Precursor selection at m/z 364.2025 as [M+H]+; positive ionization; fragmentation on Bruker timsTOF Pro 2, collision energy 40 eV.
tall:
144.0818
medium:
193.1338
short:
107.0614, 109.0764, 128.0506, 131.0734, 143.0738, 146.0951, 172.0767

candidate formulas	C22H25N3O2 (+1.5 ppm), C11H28ClF2N7O2 (-2.4 ppm), C14H29F4N3OS (-4.2 ppm); 43 CHNOPSFCl formulas within 10 ppm
formula	C22H25N3O2
precursor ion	C22H26N3O2+
fragments	193.1338 C11H17N2O+, 144.0818 C10H10N+
smiles	CC(C)CC(=O)Nc1ccc(NC(=O)Cc2cn(C)c3ccccc23)cc1
